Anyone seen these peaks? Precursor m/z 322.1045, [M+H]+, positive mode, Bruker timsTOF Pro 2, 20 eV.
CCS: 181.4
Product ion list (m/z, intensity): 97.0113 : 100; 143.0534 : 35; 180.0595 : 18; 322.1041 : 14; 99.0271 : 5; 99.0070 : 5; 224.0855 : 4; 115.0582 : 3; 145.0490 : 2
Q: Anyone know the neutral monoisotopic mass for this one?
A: 321.0970
Q: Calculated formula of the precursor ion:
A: C15H20N3OS2+
Q: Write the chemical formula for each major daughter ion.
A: 180.0595 C8H10N3S+; 143.0534 C7H11OS+; 97.0113 C5H5S+
Q: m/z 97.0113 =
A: C5H5S+
Q: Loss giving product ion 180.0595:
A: C7H10OS
Q: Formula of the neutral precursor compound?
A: C15H19N3OS2
Q: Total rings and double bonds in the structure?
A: 8
Q: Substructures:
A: amide, thioether, thiophene, pyrazole
Q: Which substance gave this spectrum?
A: 2-(thian-4-yl)-N-{1-[(thiophen-3-yl)methyl]-1H-pyrazol-5-yl}acetamide
Q: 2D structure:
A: O=C(CC1CCSCC1)Nc1ccnn1Cc1ccsc1
